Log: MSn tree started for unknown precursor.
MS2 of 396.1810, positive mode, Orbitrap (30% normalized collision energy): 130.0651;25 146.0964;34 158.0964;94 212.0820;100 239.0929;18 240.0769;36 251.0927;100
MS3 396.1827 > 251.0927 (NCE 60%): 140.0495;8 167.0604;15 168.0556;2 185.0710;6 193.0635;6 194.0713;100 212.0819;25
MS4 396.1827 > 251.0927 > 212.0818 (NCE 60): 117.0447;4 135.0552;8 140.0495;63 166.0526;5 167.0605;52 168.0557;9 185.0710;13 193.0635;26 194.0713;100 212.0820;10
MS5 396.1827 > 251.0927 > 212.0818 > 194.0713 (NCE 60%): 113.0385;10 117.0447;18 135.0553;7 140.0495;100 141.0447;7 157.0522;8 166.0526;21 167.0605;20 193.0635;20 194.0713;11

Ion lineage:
C24H22N5O+ -(C10H11N)-> C14H11N4O+ -(C2HN)-> C12H10N3O+ -(H2O)-> C12H8N3+
ADDUCT: [M+H]+
FORMULA: C24H21N5O
SMILES: O=C(c1cc(-c2cnc3[nH]ccc3c2)ccn1)N1CC2(CCC2)C1c1cccnc1
